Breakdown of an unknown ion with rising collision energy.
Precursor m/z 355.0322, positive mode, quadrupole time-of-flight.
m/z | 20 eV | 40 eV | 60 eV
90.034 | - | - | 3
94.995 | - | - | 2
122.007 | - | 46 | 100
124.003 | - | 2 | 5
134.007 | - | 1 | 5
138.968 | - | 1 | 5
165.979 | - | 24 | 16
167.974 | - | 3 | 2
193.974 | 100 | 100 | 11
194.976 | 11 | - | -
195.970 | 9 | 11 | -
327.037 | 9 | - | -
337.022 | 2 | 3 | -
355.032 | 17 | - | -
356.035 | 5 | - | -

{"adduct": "[M+H]+", "fragments": "193.974 C8H4NOS2+, 165.979 C7H4NS2+", "formula": "C16H10N4O2S2", "smiles": "O=C(Nc1cccc(-c2nnco2)c1)c1csc(-c2cccs2)n1", "name": "N-[3-(1,3,4-oxadiazol-2-yl)phenyl]-2-(thiophen-2-yl)-1,3-thiazole-4-carboxamide"}
